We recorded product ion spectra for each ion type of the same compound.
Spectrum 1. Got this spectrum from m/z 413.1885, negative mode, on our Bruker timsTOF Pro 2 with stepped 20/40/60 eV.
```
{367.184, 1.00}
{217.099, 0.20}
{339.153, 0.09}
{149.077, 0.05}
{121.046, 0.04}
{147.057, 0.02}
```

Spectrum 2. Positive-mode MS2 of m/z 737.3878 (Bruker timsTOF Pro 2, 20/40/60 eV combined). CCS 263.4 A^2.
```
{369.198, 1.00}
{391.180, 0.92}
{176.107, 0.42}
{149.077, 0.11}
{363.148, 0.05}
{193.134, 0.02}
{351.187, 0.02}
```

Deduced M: 368.1903 from 413.1885 as [M+HCOO]-; 368.1903 from 737.3878 as [2M+H]+.
Formula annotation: C22H25FN2O2. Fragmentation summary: from the [M+HCOO]- precursor, 367.184 C22H24FN2O2-, 339.153 C20H20FN2O2-, 149.077 C10H10F-, 121.046 C8H6F-. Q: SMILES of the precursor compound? CC(C)C(=O)Nc1cccc(CNC(=O)C2(c3cccc(F)c3)CCC2)c1.
